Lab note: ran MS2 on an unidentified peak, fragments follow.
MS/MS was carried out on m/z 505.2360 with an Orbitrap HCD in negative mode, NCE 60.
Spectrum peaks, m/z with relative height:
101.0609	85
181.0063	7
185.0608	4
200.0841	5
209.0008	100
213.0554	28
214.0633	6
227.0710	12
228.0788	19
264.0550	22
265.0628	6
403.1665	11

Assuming [M-H]-, what neutral mass results? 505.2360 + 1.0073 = 506.2433 Da.
Taking C28H39ClO6 from the 132 candidates at 5 ppm (-0.5 ppm error, RDBE 9).
Going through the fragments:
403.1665 C23H28ClO4-, loss of C5H10O2
265.0628 C14H14ClO3-, loss of C14H24O3
264.0550 C14H13ClO3-, loss of C14H25O3
228.0788 C14H12O3-, loss of C14H26ClO3
227.0710 C14H11O3-, loss of C14H27ClO3
214.0633 C13H10O3-, loss of C15H28ClO3
213.0554 C13H9O3-, loss of C15H29ClO3
181.0063 C9H6ClO2-, loss of C19H32O4
101.0609 C5H9O2-, loss of C23H29ClO4
Assign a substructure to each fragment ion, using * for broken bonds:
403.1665 *C(CC1(C)C(C)CCC(=O)C1C)C(C)=CCc1c(O)c(Cl)c(C)c(C=O)c1O
265.0628 *CC(*)C(C)=CCc1c(O)c(Cl)c(C)c(C=O)c1O
264.0550 *CC(*)C(C)=CCc1c(O)c(Cl)c(C)c(C=O)c1O
101.0609 *OC(=O)CC(C)C
Class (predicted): Organooxygen compounds / Carbonyl compounds
The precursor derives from Cylindrol A4 (C28H39ClO6), SMILES CC(=CCc1c(O)c(Cl)c(C)c(C=O)c1O)C(CC1(C)C(C)CCC(=O)C1C)OC(=O)CC(C)C.
